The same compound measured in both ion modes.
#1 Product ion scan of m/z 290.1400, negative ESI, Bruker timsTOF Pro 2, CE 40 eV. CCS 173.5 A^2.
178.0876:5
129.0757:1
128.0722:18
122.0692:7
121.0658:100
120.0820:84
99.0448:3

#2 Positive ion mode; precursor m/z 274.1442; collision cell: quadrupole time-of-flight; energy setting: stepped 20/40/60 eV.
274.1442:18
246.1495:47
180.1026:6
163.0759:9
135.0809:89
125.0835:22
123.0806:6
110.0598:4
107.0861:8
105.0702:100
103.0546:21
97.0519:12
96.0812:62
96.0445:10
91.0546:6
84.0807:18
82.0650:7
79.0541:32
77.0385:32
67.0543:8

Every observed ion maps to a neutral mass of 291.1473 from 290.1400 as [M-H]-; 291.1475 from 274.1442 as [M+H-H2O]+.
- What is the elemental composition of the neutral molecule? C16H21NO4
- For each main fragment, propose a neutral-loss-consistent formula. from the [M+H-H2O]+ precursor, 246.1495 C15H20NO2+, 135.0809 C9H11O+, 105.0702 C8H9+, 96.0812 C6H10N+, 77.0385 C6H5+
- Best-matching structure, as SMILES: Cc1ccc(C)c(OCC(=O)NCC2(C(=O)O)CCC2)c1
